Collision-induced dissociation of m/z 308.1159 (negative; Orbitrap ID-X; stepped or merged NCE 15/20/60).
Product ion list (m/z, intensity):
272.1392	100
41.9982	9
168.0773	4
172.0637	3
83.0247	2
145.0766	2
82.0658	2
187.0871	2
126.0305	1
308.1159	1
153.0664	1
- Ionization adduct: [M+Cl]-
- Deduce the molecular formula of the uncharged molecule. C15H19N3O2
- Resolved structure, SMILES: CC(Nc1cc(=O)n(C(C)C)c(=O)[nH]1)c1ccccc1
- Chemical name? Mavacamten
